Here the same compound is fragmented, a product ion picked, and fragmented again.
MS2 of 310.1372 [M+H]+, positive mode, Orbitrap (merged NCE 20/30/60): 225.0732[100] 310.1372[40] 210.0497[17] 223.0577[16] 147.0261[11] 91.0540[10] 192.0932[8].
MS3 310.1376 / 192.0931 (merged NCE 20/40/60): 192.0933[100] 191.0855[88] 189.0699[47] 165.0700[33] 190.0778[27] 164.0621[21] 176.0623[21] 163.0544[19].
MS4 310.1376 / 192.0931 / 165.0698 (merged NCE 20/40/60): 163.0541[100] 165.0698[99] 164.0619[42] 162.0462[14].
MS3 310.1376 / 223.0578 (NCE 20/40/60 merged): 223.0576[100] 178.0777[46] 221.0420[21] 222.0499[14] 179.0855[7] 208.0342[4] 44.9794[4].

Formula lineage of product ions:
C18H20N3S+, minus C3H8N3S gives C15H12+, minus C2H3 gives C13H9+
C18H20N3S+, minus C3H9N3 gives C15H11S+
Q: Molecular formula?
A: C18H19N3S
Q: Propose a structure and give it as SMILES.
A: c1ccc2c(c1)CSc1ccccc1C2CNC1=NCCN1
